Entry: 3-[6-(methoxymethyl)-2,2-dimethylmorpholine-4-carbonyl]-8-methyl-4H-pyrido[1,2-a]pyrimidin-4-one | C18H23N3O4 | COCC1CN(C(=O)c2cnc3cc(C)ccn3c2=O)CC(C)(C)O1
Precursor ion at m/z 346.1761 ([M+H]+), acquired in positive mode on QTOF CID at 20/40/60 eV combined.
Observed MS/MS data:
92.0502 (468) (C6H6N+); 119.0611 (175) (C7H7N2+); 142.1234 (29) (C8H16NO+); 187.0511 (999) (C10H7N2O2+); 328.1664 (25) (C18H22N3O3+); 346.1771 (126) (C18H24N3O4+)
CCS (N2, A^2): 181.9
